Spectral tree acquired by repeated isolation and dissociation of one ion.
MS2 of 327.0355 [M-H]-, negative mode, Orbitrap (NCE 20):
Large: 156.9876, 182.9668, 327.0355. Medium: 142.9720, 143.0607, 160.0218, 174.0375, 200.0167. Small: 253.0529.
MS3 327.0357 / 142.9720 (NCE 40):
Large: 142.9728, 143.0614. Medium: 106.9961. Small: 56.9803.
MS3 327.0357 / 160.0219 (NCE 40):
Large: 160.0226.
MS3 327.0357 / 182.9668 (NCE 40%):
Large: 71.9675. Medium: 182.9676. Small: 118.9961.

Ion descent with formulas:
C17H12ClN2OS-, minus C11H8N2O gives C6H4ClS-
C17H12ClN2OS-, minus C9H8N2 gives C8H4ClOS-
1. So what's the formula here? C17H13ClN2OS
2. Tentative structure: O=C(CSc1ccc(Cl)cc1)Nc1cccc2ncccc12
